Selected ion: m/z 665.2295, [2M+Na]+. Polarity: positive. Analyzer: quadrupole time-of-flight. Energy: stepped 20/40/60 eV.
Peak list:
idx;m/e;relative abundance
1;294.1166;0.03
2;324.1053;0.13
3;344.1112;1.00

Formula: C14H21F2NO3S
